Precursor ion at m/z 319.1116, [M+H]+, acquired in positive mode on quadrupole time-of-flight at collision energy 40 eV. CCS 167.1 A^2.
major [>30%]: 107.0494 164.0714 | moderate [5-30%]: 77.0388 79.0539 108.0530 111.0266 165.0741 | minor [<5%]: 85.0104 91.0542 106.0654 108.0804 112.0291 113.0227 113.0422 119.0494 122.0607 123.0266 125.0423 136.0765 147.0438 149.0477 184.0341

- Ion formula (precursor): C16H19N2O3S+
- Key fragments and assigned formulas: 164.0714 C9H10NO2+; 111.0266 C6H7S+; 107.0494 C7H7O+; 79.0539 C6H7+; 77.0388 C6H5+
- Is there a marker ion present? 91.0542 = benzyl/tropylium, 77.0388 = phenyl
- Molecular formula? C16H18N2O3S
- DBE: 9
- What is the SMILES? CC(C(=O)NCc1cccc(OCC(N)=O)c1)c1cccs1
- Which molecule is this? N-{[3-(carbamoylmethoxy)phenyl]methyl}-2-(thiophen-2-yl)propanamide
